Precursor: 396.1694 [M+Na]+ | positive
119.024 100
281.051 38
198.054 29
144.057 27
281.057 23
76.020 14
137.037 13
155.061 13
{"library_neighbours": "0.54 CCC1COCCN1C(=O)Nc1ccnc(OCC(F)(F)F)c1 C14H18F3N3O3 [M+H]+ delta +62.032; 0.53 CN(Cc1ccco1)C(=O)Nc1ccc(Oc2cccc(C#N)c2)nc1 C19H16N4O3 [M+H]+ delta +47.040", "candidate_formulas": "C18H26F3N3S (+0.6 ppm), C22H28ClNO2 (-1.8 ppm), C23H23N3O2 (+3.1 ppm), C17H28ClN3O4 (+9.0 ppm); 67 CHNOPSFCl formulas within 10 ppm", "formula": "C23H23N3O2", "smiles": "Cn1c(C(=O)N2CCNC(=O)CC2c2ccccc2)ccc1-c1ccccc1", "name": "1-(1-methyl-5-phenyl-1H-pyrrole-2-carbonyl)-7-phenyl-1,4-diazepan-5-one", "instrument": "Bruker timsTOF Pro 2", "collision_energy": "60 eV", "ccs": "202.1"}
